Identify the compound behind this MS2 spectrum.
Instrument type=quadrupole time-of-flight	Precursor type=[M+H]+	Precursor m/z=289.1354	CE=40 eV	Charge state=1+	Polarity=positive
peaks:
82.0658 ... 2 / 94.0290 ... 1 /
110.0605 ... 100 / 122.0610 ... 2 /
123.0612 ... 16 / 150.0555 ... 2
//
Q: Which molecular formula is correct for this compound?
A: C16H17FN2O2
Q: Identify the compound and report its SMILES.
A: Cc1ccc(OCC(=O)NCc2ccc(C)c(F)c2)cn1
